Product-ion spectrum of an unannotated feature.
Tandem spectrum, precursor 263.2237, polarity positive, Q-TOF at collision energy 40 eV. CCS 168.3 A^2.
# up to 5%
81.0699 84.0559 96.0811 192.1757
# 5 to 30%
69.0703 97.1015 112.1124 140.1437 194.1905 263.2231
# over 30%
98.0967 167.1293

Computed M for [M+H]+: 263.2237 - 1.0073 = 262.2164
How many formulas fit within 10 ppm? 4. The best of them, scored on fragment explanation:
C12H27FN4O -1.8 ppm, 71%
C15H26N4 +2.6 ppm, 100%
C14H30O4 +7.7 ppm, 0%
m/z 194.1905 is explained by C15H26N4 as C13H24N+; no subformula of C12H27FN4O matches it.
Best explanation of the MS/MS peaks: C15H26N4 (+2.6 ppm, RDBE 5).
Can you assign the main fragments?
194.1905 C13H24N+, loss of C2H3N3
167.1293 C8H15N4+, loss of C7H12
140.1437 C9H18N+, loss of C6H9N3
112.1124 C7H14N+, loss of C8H13N3
98.0967 C6H12N+, loss of C9H15N3
97.1015 C7H13+, loss of C8H14N4
69.0703 C5H9+, loss of C10H18N4
Result: 1-(cyclohexylmethyl)-3-[(1H-1,2,4-triazol-1-yl)methyl]piperidine | C15H26N4 | c1ncn(CC2CCCN(CC3CCCCC3)C2)n1
Isomers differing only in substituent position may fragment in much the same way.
